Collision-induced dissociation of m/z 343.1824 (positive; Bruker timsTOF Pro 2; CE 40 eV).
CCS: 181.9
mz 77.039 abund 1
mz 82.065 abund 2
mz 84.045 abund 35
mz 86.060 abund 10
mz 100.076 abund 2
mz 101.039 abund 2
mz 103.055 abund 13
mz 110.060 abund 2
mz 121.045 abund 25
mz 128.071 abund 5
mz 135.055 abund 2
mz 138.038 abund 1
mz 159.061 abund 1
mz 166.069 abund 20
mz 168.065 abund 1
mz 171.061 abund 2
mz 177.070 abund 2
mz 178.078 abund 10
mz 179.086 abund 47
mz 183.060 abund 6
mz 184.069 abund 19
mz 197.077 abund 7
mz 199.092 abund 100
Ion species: [M+H]+. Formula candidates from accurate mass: C15H26F4N2S (-0.5 ppm), C20H23FN2O2 (+2.2 ppm), C11H27ClN6O4 (-9.1 ppm); 46 CHNOPSFCl formulas within 10 ppm. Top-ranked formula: C20H23FN2O2. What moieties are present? amide, secondary amine, benzene ring, morpholine, aryl fluoride. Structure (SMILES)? O=C(CC1CNCCO1)NC(Cc1ccccc1)c1ccccc1F.
